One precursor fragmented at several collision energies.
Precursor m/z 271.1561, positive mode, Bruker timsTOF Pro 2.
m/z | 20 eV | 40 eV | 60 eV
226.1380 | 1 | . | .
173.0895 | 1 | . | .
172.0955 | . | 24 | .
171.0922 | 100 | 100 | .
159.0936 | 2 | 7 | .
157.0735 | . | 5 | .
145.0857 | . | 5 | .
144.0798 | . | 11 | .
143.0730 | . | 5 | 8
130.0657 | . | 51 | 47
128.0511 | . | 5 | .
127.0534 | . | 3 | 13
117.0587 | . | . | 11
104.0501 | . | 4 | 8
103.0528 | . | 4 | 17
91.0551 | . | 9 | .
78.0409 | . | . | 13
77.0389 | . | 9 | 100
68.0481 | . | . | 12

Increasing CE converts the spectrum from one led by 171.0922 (C11H11N2+) to one led by 77.0389 (C6H5+).
1. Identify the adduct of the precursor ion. [M+H]+
2. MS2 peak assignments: 171.0922 C11H11N2+, 77.0389 C6H5+, 68.0481 C4H6N+
3. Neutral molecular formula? C15H18N4O
4. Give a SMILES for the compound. Cc1nn(-c2ccccc2)cc1CNC1(C(N)=O)CC1
5. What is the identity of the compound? 1-{[(3-methyl-1-phenyl-1H-pyrazol-4-yl)methyl]amino}cyclopropane-1-carboxamide
